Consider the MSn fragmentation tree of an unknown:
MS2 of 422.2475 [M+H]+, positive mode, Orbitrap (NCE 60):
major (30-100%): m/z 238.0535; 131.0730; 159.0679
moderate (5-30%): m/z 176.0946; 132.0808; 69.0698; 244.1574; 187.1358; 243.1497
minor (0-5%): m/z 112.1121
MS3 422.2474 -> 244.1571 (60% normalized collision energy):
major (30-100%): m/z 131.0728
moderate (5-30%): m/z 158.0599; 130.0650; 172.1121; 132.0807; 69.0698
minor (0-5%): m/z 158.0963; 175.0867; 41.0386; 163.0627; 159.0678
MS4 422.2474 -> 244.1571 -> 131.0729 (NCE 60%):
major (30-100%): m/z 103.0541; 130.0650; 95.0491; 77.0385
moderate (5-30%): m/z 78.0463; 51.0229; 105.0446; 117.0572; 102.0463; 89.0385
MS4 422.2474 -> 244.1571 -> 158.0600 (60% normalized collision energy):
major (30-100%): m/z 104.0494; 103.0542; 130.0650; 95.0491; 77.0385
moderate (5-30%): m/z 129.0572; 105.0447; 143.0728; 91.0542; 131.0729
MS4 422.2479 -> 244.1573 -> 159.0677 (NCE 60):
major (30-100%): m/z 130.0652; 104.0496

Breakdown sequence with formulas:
C22H36N3O3S+ -(C7H16NO2S)-> C15H20N2O+ -(C6H11NO)-> C9H9N+
C22H36N3O3S+ -(C7H16NO2S)-> C15H20N2O+ -(C5H12N)-> C10H8NO+
C22H36N3O3S+ -(C7H16NO2S)-> C15H20N2O+ -(C5H11N)-> C10H9NO+
FORMULA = C22H35N3O3S
SMILES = CC1CCN(C(CNC(=O)c2ccc3c(c2)CCCN3S(C)(=O)=O)C(C)C)CC1
